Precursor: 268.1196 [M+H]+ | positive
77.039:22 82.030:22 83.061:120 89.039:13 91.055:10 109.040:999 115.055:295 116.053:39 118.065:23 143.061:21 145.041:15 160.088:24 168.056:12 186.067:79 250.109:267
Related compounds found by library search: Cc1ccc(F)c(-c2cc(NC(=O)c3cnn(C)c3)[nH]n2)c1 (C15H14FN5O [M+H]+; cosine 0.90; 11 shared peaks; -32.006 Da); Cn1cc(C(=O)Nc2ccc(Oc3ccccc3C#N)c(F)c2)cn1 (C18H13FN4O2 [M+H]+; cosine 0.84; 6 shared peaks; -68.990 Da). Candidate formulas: C14H13N5O (+1.2 ppm), C10H18FNO6 (+1.9 ppm), C14H21NS2 (+2.9 ppm), C13H18ClN3O (-5.7 ppm), C9H13F4N5 (+6.0 ppm); 16 CHNOPSFCl formulas within 10 ppm. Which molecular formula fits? C14H13N5O. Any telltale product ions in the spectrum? 77.039 = phenyl. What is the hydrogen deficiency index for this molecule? 11. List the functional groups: amide; benzene ring; pyrazole. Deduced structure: Cn1cc(C(=O)Nc2cc(-c3ccccc3)n[nH]2)cn1. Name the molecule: 1-methyl-N-(3-phenyl-1H-pyrazol-5-yl)-1H-pyrazole-4-carboxamide. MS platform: Bruker timsTOF Pro 2. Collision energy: 40 eV. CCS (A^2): 165.9.
